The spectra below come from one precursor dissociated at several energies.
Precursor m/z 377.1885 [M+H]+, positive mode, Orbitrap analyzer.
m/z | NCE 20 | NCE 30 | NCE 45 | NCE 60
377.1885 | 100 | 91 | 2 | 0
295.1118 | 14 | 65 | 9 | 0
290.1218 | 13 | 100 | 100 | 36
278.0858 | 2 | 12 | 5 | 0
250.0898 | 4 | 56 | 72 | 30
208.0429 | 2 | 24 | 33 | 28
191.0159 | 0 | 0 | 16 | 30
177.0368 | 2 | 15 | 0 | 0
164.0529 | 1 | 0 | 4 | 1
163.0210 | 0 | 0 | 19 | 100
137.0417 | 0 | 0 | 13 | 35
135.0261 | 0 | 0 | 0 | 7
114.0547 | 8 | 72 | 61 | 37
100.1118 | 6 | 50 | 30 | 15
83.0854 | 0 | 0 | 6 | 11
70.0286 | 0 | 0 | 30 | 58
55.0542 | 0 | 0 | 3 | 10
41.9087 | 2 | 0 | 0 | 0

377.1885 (C20H29N2O3S+) is most intense at low collision energy but is overtaken by 163.0210 (C9H7OS+) at high collision energy.
FORMULA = C20H28N2O3S
NAME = N-CYCLOHEXYL-2-(MORPHOLINE-4-CARBONYL)-4,5,6,7-TETRAHYDRO-1-BENZOTHIOPHENE-5-CARBOXAMIDE
SMILES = O=C(NC1CCCCC1)C1CCc2sc(C(=O)N3CCOCC3)cc2C1
